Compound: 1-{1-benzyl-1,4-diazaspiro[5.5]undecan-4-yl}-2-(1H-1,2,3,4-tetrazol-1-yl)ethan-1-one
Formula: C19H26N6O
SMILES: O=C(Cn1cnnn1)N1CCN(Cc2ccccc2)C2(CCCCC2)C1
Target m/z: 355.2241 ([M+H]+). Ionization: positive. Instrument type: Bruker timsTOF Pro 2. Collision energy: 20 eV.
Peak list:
MZ	I	Ion
91.055	17	C7H7+
95.087	3	C7H11+
126.067	9
134.097	9	C9H12N+
141.078	13
190.098	7
190.135	3
194.130	3
216.114	28
220.145	37
232.133	9	C12H16N4O+
236.164	36
284.213	8
310.192	6
327.218	20
355.225	100	C19H27N6O+
Ion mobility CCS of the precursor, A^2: 180.5
